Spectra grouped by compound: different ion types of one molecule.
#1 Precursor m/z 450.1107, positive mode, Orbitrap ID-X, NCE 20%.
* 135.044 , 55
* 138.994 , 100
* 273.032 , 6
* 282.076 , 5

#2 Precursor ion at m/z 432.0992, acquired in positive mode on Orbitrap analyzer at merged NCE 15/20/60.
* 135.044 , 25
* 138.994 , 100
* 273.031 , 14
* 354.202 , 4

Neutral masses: 449.1034 from 450.1107 as [M+H]+, 449.1025 from 432.0992 as [M+H-H2O]+.
formula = C25H20ClNO5
fragments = from the [M+H-H2O]+ precursor, 138.994 C7H4ClO+, 135.044 C8H7O2+
smiles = CC(C(=O)c1ccc(Cl)cc1)C1(O)C(=O)N(Cc2ccc3c(c2)OCO3)c2ccccc21
